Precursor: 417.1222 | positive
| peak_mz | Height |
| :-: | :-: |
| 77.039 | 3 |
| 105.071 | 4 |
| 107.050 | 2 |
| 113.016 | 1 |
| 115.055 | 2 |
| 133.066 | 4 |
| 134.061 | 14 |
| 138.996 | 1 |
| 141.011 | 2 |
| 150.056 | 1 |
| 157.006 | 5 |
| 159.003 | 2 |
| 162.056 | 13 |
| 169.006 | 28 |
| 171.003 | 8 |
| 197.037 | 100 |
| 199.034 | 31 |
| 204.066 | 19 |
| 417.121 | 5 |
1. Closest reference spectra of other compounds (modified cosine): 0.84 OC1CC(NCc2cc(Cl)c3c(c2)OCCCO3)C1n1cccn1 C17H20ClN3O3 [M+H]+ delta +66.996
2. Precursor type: [M+H]+
3. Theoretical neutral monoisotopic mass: 416.1139
4. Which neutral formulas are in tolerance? C21H21ClN2O5 (+2.5 ppm), C25H15F3N2O (+3.1 ppm), C13H18F2N10S2 (+5.7 ppm), C9H25Cl2F2N8O2P (-8.2 ppm), C17H31Cl2O3PS (+9.8 ppm); 228 CHNOPSFCl formulas within 10 ppm
5. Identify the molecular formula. C21H21ClN2O5
6. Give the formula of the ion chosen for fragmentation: C21H22ClN2O5+
7. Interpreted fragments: 204.066 C11H10NO3+; 197.037 C10H10ClO2+; 169.006 C8H6ClO2+; 162.056 C9H8NO2+; 134.061 C8H8NO+
8. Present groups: amide; lactam; benzene ring; aryl chloride
9. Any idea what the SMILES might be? O=C(CCN1C(=O)COc2ccccc21)NCc1cc(Cl)c2c(c1)OCCCO2
10. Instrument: Bruker timsTOF Pro 2
11. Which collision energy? 20/40/60 eV combined
12. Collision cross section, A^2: 205.7
